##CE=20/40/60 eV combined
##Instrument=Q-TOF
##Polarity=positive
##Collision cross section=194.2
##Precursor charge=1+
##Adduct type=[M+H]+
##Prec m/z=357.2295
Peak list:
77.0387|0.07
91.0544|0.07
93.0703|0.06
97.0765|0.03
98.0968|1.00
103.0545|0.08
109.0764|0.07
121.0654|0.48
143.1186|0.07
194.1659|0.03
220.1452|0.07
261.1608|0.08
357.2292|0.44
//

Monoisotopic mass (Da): 356.2212
Molecular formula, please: C20H28N4O2
Give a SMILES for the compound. Cc1n[nH]c(C)c1C1CCCCCN1C(=O)NC1CCCc2occc21
